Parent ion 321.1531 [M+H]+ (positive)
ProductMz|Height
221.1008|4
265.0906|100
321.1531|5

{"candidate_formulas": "C13H19F3N4O2 (-0.6 ppm), C11H24N6OS2 (+1.6 ppm), C14H23F2N2O2P (-2.2 ppm), C18H24O3S (+3.8 ppm); 18 CHNOPSFCl formulas within 5 ppm", "formula": "C13H19F3N4O2", "fragments": "265.0906 C9H12F3N4O2+, 221.1008 C8H12F3N4+", "rdbe": "5", "smiles": "c12nnc(CNC(=O)OC(C)(C)C)n1CC(C(F)(F)F)CC2", "instrument": "Orbitrap ID-X", "collision_energy": "NCE 20%"}
